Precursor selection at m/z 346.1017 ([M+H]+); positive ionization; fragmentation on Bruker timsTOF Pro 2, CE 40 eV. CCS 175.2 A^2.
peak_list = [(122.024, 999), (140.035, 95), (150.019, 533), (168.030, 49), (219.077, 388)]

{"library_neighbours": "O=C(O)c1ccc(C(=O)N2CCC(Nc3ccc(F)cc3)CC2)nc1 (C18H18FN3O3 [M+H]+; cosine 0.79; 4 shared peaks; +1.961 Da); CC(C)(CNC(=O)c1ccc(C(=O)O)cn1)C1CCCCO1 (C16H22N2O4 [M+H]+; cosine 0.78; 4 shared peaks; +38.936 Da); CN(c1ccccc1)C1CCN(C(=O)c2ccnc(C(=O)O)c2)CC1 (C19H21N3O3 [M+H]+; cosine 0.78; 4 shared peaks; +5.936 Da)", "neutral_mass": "345.0936", "formula": "C14H14F3N3O4", "fragments": "219.077 C11H11N2O3+; 150.019 C7H4NO3+", "rdbe": "8", "groups": "carboxylic acid, amide, pyridine, pyrrolidine, trifluoromethyl", "name": "6-{2-[(2,2,2-trifluoroethyl)carbamoyl]pyrrolidine-1-carbonyl}pyridine-3-carboxylic acid", "smiles": "O=C(O)c1ccc(C(=O)N2CCCC2C(=O)NCC(F)(F)F)nc1"}
